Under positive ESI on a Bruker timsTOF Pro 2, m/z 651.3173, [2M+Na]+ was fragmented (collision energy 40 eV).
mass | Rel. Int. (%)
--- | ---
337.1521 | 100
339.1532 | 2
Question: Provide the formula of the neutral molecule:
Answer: C18H22N2O3
Question: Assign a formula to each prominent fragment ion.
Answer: 337.1521 C18H22N2NaO3+
